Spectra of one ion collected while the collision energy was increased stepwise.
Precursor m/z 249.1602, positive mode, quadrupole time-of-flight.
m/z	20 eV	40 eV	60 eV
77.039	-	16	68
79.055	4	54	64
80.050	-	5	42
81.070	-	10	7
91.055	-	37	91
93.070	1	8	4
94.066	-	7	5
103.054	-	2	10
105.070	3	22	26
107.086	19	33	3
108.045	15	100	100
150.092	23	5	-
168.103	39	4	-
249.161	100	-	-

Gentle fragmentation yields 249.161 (C14H21N2O2+) as the main ion, while stronger fragmentation makes 108.045 (C6H6NO+) the main ion.
{"adduct": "[M+H]+", "fragments": "168.103 C9H14NO2+, 150.092 C9H12NO+, 108.045 C6H6NO+, 107.086 C8H11+, 105.070 C8H9+, 91.055 C7H7+, 81.070 C6H9+, 80.050 C5H6N+", "formula": "C14H20N2O2", "smiles": "Cn1cccc1C(=O)N1CC2CCC1C(CO)C2"}
